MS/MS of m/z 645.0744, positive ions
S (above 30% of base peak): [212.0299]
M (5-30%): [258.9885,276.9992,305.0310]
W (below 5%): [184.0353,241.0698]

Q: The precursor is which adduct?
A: [2M+H]+
Q: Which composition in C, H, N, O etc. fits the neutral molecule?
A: C15H14O4S2
Q: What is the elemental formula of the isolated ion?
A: C30H29O8S4+
Q: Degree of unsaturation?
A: 9
Q: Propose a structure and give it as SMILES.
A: CCS(=O)(=O)c1ccc(Sc2ccccc2C(=O)O)cc1
Q: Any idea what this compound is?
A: 2-{[4-(ethanesulfonyl)phenyl]sulfanyl}benzoic acid
Q: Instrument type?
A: Bruker timsTOF Pro 2
Q: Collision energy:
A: 60 eV
Q: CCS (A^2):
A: 226.7
